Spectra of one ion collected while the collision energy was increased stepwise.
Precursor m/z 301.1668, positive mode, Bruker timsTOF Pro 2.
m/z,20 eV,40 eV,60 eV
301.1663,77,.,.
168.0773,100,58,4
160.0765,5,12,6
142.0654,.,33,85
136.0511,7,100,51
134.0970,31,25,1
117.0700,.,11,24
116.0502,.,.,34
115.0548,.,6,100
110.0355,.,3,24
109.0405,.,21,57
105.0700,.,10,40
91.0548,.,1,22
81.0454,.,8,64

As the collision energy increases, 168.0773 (C7H10N3O2+) gives way to 115.0548 (C9H7+) as the dominant ion.
Which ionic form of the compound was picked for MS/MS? [M+H]+
Assigned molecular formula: C16H20N4O2
Deduced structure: COCCn1cc(NC(=O)N2CCc3ccccc3C2)cn1
Which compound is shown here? N-[1-(2-methoxyethyl)-1H-pyrazol-4-yl]-1,2,3,4-tetrahydroisoquinoline-2-carboxamide
